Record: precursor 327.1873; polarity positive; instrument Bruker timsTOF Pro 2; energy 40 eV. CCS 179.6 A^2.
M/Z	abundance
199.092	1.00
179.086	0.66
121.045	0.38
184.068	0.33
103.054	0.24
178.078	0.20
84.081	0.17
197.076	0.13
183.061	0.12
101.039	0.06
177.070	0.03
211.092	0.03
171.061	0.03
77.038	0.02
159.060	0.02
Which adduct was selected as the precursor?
[M+H]+
neutral_monoisotopic_mass:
326.1794
What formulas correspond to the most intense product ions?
199.092 C14H12F+; 197.076 C14H10F+; 178.078 C14H10+; 177.070 C14H9+; 121.045 C8H6F+; 103.054 C8H7+; 101.039 C8H5+; 84.081 C5H10N+
Calculated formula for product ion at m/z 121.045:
C8H6F+
Which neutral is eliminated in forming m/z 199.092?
C6H12N2O
Proposed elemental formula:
C20H23FN2O
Double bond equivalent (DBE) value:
10
Detected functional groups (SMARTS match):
amide, secondary amine, benzene ring, aryl fluoride
Give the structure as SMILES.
O=C(CNCC1CC1)NC(Cc1ccccc1)c1ccccc1F
Record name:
2-[(cyclopropylmethyl)amino]-N-[1-(2-fluorophenyl)-2-phenylethyl]acetamide
